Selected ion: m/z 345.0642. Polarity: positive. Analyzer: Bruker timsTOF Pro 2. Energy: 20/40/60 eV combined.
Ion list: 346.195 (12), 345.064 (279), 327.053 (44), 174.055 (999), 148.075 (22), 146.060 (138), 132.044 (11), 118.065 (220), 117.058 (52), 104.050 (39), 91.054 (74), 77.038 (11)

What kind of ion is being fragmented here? [M+H]+
What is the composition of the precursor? C17H14ClN2O4+
Formula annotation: C17H13ClN2O4
Equivalents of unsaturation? 12
Molecular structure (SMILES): O=C1CCc2cc(C(=O)Nc3cc(Cl)cc(C(=O)O)c3)ccc2N1
